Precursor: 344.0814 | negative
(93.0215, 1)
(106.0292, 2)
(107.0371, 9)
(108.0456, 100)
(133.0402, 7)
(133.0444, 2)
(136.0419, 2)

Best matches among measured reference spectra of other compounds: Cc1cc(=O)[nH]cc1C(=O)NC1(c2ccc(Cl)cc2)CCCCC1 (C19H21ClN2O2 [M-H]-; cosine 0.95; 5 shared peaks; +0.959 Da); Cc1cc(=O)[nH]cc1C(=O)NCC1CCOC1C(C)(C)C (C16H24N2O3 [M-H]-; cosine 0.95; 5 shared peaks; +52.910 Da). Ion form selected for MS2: [M-H]-. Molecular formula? C17H16ClN3O3. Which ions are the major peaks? 133.0402 C7H5N2O-, 108.0456 C6H6NO-. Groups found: amide, lactam, benzene ring, pyridine, aryl chloride. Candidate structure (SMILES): Cc1cc(=O)[nH]cc1C(=O)NC1CCN(c2ccccc2Cl)C1=O. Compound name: N-[1-(2-chlorophenyl)-2-oxopyrrolidin-3-yl]-4-methyl-6-oxo-1,6-dihydropyridine-3-carboxamide. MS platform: Bruker timsTOF Pro 2. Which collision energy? 60 eV. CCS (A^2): 188.5.
